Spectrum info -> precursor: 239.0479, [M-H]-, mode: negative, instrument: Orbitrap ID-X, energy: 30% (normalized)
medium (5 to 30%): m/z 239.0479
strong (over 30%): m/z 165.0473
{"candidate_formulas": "C12H13ClO3 (-0.6 ppm), C6H14ClN4O2P (+3.7 ppm), C8H14FO5P (-4.6 ppm); 12 CHNOPSFCl formulas within 5 ppm", "formula": "C12H13ClO3", "fragments": "165.0473 C10H10Cl-", "smiles": "O=C(O)C1(Cc2cccc(Cl)c2)CCOC1"}
